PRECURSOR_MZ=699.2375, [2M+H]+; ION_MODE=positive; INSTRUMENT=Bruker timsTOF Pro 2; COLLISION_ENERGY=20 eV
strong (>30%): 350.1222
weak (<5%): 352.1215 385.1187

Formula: C18H20FNO3S
Precursor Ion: C36H41F2N2O6S2+
